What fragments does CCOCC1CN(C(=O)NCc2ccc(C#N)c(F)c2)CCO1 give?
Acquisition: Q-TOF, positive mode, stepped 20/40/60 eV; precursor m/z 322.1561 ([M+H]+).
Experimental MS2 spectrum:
74.0608 <0.16>
88.0400 <0.21>
100.0761 <0.58>
116.0711 <0.16>
126.0554 <0.16>
128.0710 <0.40>
134.0404 <0.15>
146.1181 <1.00>
172.0973 <0.19>
276.1147 <0.33>
322.1572 <0.12>
CCS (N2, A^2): 177.0
